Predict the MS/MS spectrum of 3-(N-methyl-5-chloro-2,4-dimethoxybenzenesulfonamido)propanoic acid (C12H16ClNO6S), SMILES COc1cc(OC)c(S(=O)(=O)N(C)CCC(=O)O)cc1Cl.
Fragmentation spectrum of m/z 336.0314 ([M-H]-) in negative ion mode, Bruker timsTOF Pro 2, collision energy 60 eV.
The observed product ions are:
Peak: 264.0035 / 10.1 | Peak: 189.9495 / 5.2 "C6H3ClO3S-" | Peak: 170.0009 / 75.5 | Peak: 169.9802 / 15.3 | Peak: 169.9770 / 21.1 | Peak: 154.9898 / 100.0 "C7H4ClO2-" | Peak: 151.9936 / 23.2 | Peak: 151.9907 / 26.6 | Peak: 141.9822 / 29.0 | Peak: 140.9971 / 7.4 | Peak: 125.9871 / 85.6 | Peak: 93.9983 / 19.6 "CH4NO2S-" | Peak: 92.0274 / 10.1 | Peak: 64.9719 / 53.0 "HO2S-" | Peak: 63.9631 / 24.8 "O2S-"
CCS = 167.4
